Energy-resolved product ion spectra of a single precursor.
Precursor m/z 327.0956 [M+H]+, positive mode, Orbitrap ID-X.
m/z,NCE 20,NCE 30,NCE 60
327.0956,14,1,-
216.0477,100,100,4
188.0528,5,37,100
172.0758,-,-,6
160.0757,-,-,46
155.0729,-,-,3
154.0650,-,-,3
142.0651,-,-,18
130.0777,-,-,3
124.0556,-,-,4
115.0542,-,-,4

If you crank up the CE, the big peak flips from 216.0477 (C12H10NOS+) to 188.0528 (C11H10NS+).
Fragments	216.0477 C12H10NOS+, 188.0528 C11H10NS+, 142.0651 C10H8N+
Formula	C18H15FN2OS
Smiles	Fc1ccccc1NC(=O)CSc1cc(C)c2ccccc2n1
